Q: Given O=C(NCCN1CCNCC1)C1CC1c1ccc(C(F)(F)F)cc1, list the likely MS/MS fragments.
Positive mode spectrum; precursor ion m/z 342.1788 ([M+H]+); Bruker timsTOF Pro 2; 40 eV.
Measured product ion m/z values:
m/z 87.092: 7 = C4H11N2+
m/z 113.108: 5 = C6H13N2+
m/z 127.055: 16
m/z 144.058: 5
m/z 165.052: 6 = C10H7F2+
m/z 185.058: 14 = C10H8F3+
m/z 193.047: 13 = C11H7F2O+
m/z 195.042: 6 = C11H6F3+
m/z 213.053: 19 = C11H8F3O+
m/z 223.048: 3
m/z 236.089: 15 = C13H12F2NO+
m/z 256.095: 100 = C13H13F3NO+
Collision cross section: 187.5
